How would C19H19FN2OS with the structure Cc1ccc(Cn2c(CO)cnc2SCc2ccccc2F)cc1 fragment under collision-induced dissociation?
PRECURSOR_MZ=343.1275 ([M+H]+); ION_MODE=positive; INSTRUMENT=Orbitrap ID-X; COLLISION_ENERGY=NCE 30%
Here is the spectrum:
mz, norm. int., assignment
98.060, 0.14, 
105.069, 1.00, C8H9+
109.044, 0.21, C7H6F+
119.049, 0.02, 
221.055, 0.44, C11H10FN2S+
239.065, 0.03, C11H12FN2OS+
